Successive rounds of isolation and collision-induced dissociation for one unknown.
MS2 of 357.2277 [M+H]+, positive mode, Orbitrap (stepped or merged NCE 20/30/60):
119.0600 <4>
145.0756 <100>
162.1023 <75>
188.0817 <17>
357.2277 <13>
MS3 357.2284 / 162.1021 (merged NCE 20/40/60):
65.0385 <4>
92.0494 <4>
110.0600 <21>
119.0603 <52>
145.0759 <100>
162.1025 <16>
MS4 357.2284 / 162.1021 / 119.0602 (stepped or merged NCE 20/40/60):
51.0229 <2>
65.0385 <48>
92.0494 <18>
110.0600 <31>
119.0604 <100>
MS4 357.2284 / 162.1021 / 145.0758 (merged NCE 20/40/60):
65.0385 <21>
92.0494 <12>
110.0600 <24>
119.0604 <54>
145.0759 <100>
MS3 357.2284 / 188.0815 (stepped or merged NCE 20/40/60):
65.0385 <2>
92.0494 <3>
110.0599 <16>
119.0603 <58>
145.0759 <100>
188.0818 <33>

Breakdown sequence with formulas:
C20H29N4O2+, minus C11H17NO2 gives C9H12N3+, minus C2H5N gives C7H7N2+
C20H29N4O2+, minus C11H17NO2 gives C9H12N3+, minus H3N gives C9H9N2+
C20H29N4O2+, minus C10H19NO gives C10H10N3O+
- Neutral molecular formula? C20H28N4O2
- Connectivity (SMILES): Cc1ccc2nc(CNC(=O)NC3CCC4(CCOCC4)CC3)cn2c1
